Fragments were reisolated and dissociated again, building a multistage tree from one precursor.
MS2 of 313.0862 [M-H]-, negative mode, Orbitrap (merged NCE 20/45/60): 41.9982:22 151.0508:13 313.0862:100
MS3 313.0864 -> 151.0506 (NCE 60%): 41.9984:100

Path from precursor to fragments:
C13H17N2O5S- -(C6H10O3S)-> C7H7N2O2-
MolecularFormula: C13H18N2O5S. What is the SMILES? Cn1cc(C(=O)NS(=O)(=O)CC2CCCCO2)ccc1=O. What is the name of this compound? 1-methyl-N-[(oxan-2-yl)methanesulfonyl]-6-oxo-1,6-dihydropyridine-3-carboxamide.
